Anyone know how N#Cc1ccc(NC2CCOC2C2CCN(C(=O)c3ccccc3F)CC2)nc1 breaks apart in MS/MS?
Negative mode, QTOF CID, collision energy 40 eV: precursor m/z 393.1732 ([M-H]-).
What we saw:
91.030 6
95.030 6
118.041 100
158.036 4
159.044 13
171.093 4
196.088 6
212.119 21
224.119 9
363.163 8
365.142 5
393.174 69
Ion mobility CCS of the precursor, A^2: 199.1
